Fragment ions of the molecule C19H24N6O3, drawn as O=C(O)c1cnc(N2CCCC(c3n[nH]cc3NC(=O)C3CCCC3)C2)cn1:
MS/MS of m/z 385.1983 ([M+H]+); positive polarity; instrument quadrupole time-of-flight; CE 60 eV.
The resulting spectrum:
ions <- data.frame(mz = c(69.071, 96.056, 108.056, 120.056, 123.092, 133.077, 134.074, 147.067, 148.087, 150.103, 162.103, 172.087, 173.075, 174.077, 175.088, 187.096, 189.114, 199.099, 216.125, 312.182),
  rel = c(56, 18, 16, 18, 17, 29, 15, 31, 31, 30, 25, 22, 25, 34, 28, 15, 43, 21, 100, 19),
  label = c("C5H9+", "C4H6N3+", "C5H6N3+", "C6H6N3+", "C7H11N2+", "C8H9N2+", NA, NA, "C8H10N3+", "C8H12N3+", "C9H12N3+", "C10H10N3+", NA, NA, "C10H11N2O+", NA, "C10H13N4+", "C11H11N4+", "C11H14N5+", NA))
CCS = 192.3
